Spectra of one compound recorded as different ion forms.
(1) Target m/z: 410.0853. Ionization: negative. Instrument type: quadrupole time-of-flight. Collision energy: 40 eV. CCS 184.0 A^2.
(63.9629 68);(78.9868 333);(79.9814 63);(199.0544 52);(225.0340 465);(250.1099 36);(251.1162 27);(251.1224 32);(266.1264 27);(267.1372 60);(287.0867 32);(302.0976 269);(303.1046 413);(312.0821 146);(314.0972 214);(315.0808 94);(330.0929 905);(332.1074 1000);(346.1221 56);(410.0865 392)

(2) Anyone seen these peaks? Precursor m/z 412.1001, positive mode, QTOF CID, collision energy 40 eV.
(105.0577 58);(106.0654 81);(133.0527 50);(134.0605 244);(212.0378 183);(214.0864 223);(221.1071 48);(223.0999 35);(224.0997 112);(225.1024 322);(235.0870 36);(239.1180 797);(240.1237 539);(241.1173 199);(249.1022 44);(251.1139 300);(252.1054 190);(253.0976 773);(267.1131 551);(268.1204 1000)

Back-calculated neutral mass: 411.0926 from 410.0853 as [M-H]-, 411.0928 from 412.1001 as [M+H]+.
- Formula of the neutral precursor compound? C17H21N3O5S2
- Exercise: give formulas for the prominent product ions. from the [M-H]- precursor, 332.1074 C16H18N3O3S-; 330.0929 C16H16N3O3S-; 302.0976 C15H16N3O2S-; 225.0340 C9H9N2O3S-; 78.9868 CH3O2S-
- SMILES: Cc1ccc(C(=O)Nc2cc(S(N)(=O)=O)cc(C)c2C)cc1NS(C)(=O)=O
